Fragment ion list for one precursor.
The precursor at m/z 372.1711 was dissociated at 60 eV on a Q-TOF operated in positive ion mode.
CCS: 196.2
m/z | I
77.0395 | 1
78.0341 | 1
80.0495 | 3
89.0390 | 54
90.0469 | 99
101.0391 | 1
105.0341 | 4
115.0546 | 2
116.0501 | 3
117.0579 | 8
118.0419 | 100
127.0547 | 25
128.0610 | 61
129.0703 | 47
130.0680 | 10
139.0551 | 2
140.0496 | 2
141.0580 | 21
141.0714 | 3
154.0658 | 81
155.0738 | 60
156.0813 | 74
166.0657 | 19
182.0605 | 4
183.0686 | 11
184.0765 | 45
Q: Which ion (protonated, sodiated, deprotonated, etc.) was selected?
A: [M+H]+
Q: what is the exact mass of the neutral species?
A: 371.1634
Q: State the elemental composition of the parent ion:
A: C23H22N3O2+
Q: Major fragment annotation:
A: 156.0813 C11H10N+, 155.0738 C11H9N+, 154.0658 C11H8N+, 128.0610 C10H8+, 90.0469 C7H6+
Q: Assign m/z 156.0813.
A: C11H10N+
Q: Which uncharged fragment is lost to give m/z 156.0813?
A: C12H12N2O2
Q: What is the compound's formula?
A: C23H21N3O2
Q: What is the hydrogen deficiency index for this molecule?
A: 15
Q: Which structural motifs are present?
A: amide; lactam; benzene ring; pyrrolidine
Q: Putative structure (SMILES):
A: O=C(c1ccc(Cn2cccc2)cc1)N1CCC2(C1)C(=O)Nc1ccccc12
Q: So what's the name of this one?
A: 1'-{4-[(1H-pyrrol-1-yl)methyl]benzoyl}-1,2-dihydrospiro[indole-3,3'-pyrrolidin]-2-one
